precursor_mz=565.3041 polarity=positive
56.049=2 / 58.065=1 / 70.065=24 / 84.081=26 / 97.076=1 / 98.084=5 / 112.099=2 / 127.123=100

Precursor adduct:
[M+H]+
Chemical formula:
C32H36N8O2
SMILES:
n1c(C)cccc1Cn1nc(C2CC2)c2c(NC(=O)c3cnc4cc(OCCN5CCN(C)CC5)ccn34)cccc21
Instrument:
Orbitrap ID-X
Energy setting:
NCE 60
